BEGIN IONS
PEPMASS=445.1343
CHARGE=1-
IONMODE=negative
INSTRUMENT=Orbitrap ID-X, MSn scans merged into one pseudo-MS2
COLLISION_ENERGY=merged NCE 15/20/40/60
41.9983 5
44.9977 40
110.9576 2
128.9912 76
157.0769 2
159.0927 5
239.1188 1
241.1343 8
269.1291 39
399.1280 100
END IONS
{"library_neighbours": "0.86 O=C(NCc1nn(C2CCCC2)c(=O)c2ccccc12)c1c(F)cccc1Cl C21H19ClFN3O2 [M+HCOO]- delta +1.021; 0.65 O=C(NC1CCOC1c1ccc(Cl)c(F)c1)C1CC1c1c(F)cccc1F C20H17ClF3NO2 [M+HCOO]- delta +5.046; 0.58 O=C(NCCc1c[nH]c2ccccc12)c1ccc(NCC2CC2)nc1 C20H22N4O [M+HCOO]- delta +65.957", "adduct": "[M+HCOO]-", "formula": "C22H22ClFN2O2", "fragments": "399.1280 C22H21ClFN2O2-; 269.1291 C16H17N2O2-; 241.1343 C15H17N2O-; 128.9912 C6H3ClF-; 41.9983 CNO-", "smiles": "O=C(NCc1ccc2c(c1)CCCN2C(=O)C1CCC1)c1cc(F)ccc1Cl", "name": "2-CHLORO-N-[(1-CYCLOBUTANECARBONYL-1,2,3,4-TETRAHYDROQUINOLIN-6-YL)METHYL]-5-FLUOROBENZAMIDE"}
